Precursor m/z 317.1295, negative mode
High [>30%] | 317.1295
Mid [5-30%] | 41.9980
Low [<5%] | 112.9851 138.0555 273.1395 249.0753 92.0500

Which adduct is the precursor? [M-H]-. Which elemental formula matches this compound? C20H18N2O2. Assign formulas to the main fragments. 41.9980 CNO-. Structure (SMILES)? c1(C(=O)Nc2onc3c2CCCC3)ccc(-c2ccccc2)cc1. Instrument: Orbitrap ID-X. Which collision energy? NCE 20.
